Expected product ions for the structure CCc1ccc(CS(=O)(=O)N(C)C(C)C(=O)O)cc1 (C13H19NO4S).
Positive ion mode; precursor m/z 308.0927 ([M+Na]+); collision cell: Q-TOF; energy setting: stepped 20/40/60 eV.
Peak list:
strong (>30%): 91.054 [C7H7+] 119.086 [C9H11+] 308.093 [C13H19NNaO4S+]
medium (5-30%): 77.038 [C6H5+] 80.047 [C3H7NNa+] 104.062 [C8H8+] 117.070 [C9H9+] 128.014 [C3H7NNaOS+] 159.079 244.132
Collision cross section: 171.8
